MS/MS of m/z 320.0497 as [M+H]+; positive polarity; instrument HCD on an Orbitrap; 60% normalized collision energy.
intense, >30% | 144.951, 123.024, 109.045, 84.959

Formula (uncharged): C14H10FN3O3S
Which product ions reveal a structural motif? 109.045 = fluorobenzyl
2D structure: Cc1cc(-c2nnc(SCC(=O)c3ccc(F)cc3)o2)no1
